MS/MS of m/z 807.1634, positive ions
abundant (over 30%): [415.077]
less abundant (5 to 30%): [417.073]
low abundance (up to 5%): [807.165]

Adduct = [2M+Na]+
Formula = C18H20N2O4S2
Instrument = Bruker timsTOF Pro 2
Collision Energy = 20 eV
Ccs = 264.2
